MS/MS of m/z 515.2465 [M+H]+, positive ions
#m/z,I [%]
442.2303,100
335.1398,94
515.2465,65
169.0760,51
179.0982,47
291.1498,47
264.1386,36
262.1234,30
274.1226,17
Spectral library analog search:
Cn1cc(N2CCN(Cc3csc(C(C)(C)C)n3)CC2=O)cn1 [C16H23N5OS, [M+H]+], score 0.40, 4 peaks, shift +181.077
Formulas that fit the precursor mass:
C18H38ClF3N4O7 (+2.2 ppm), C30H31FN4O3 (+2.3 ppm), C27H36Cl2N6 (+2.7 ppm), C30H31F5N2 (-2.9 ppm), C20H40F5N2O3PS (-4.9 ppm); 142 CHNOPSFCl formulas within 5 ppm
Molecular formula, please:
C30H31FN4O3
Determine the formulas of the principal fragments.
442.2303 C28H29FN3O+, 335.1398 C20H19N2O3+, 264.1386 C18H18NO+, 179.0982 C10H12FN2+, 169.0760 C11H9N2+
What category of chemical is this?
Alkaloids and derivatives > Harmala alkaloids
Exam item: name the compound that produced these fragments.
trans-Ned 19
Annotation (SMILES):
COc1ccc(C2NC(C(=O)O)Cc3c2[nH]c2ccccc32)cc1CN1CCN(c2ccccc2F)CC1
MS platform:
Orbitrap ID-X
CE:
20% (normalized)
